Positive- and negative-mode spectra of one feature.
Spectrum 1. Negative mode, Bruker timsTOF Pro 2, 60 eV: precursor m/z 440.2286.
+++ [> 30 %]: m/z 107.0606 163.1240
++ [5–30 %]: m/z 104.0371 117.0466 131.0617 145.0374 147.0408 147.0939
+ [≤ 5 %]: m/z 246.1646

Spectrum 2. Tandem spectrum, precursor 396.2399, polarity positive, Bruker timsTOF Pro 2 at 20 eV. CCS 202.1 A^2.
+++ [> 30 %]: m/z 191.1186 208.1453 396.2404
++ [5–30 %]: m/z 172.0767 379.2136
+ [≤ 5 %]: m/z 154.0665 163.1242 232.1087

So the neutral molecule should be 395.2304 from 440.2286 as [M+HCOO]-; 395.2326 from 396.2399 as [M+H]+.
FORMULA	C22H29N5O2
FRAGMENTS	from the [M+HCOO]- precursor, 163.1240 C10H15N2-, 147.0939 C9H11N2-, 131.0617 C8H7N2-, 117.0466 C7H5N2-, 107.0606 C6H7N2-
SMILES	CC(C)Cn1ncc(C(=O)NC2CCN(c3ccccc3C(N)=O)C2)c1C1CC1
NAME	N-[1-(2-carbamoylphenyl)pyrrolidin-3-yl]-5-cyclopropyl-1-(2-methylpropyl)-1H-pyrazole-4-carboxamide
